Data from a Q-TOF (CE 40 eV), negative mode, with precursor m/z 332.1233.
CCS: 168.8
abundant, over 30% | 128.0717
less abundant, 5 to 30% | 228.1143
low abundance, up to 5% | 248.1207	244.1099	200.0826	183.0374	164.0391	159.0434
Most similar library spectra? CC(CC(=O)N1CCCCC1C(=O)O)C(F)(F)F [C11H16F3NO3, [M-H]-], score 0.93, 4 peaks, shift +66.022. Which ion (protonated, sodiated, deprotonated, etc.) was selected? [M-H]-. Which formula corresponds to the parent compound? C14H18F3N3O3. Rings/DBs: 6. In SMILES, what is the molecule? Cn1ccnc1C(CC(=O)N1CCCCC1C(=O)O)C(F)(F)F.
